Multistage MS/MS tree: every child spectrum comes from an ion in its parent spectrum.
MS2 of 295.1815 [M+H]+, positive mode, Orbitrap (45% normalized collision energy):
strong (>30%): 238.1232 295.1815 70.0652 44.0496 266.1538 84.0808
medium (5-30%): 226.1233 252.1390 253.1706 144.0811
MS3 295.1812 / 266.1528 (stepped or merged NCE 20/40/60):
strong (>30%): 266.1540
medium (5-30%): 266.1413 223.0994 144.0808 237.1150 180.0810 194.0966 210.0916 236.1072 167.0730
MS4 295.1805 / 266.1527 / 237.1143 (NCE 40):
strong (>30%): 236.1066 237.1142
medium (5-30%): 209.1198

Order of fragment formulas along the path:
C19H23N2O+, minus CH3N gives C18H20NO+, minus C2H5 gives C16H15NO+
FORMULA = C19H22N2O
SMILES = CCC12CCCN3CCc4c(n(c5ccccc45)C(=O)C1)C32
NAME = eburnamonine
REPORTED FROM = Kopsia griffithii, Kopsia pauciflora, Kopsia larutensis, among others
